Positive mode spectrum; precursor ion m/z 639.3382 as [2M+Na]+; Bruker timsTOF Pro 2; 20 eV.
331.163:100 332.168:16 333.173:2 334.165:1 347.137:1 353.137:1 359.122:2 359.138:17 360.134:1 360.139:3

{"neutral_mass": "308.1736", "formula": "C16H24N2O4", "fragments": "331.163 C16H24N2NaO4+"}
